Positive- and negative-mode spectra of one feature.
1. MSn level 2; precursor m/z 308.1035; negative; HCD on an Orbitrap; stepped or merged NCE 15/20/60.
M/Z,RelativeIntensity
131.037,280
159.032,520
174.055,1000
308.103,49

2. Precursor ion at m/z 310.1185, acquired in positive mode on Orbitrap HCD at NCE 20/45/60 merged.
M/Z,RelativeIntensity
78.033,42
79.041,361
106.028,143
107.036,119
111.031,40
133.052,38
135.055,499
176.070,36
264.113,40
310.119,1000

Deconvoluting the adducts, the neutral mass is 309.1108 from 308.1035 as [M-H]-, 309.1112 from 310.1185 as [M+H]+.
Formula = C17H15N3O3
Fragments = from the [M-H]- precursor, 174.055 C10H8NO2-; 159.032 C9H5NO2-; 131.037 C8H5NO-
Smiles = COc1ccc(-c2cc(CNC(=O)c3ccncc3)no2)cc1
